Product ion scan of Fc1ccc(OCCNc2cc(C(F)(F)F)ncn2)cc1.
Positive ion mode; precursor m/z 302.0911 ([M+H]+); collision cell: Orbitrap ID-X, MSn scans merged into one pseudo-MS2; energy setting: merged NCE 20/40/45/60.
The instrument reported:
190.0585 100 C7H7F3N3+
302.0909 67 C13H12F4N3O+
188.0629 14 C7H8F2N3O+
67.0289 14
163.0477 12
163.0349 11
136.0241 9
143.0414 8 C6H5F2N2+
116.0305 6
89.0196 6
